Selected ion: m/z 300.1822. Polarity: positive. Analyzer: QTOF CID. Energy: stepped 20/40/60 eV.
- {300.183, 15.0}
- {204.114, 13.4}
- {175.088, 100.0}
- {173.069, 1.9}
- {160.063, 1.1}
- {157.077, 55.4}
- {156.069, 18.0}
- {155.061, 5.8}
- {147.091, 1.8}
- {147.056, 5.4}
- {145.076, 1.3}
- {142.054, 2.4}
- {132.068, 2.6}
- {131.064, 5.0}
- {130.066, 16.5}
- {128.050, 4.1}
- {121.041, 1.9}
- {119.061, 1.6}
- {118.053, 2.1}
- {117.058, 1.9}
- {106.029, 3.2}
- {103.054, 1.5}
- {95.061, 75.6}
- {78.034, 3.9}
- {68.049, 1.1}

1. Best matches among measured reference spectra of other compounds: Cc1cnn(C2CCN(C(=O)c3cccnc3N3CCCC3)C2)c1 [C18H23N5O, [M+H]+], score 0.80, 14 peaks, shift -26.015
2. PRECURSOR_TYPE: [M+H]+
3. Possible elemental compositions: C8H23ClFN9 (+0.1 ppm), C16H21N5O (+1.0 ppm), C12H26FNO6 (+1.7 ppm), C15H25NO5 (+5.5 ppm), C10H26ClN5O3 (+8.4 ppm); 16 CHNOPSFCl formulas within 10 ppm
4. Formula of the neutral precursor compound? C16H21N5O
5. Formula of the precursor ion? C16H22N5O+
6. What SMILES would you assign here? c1c(CN(C)C(=O)c2cccnc2N2CCCC2)cnn1C
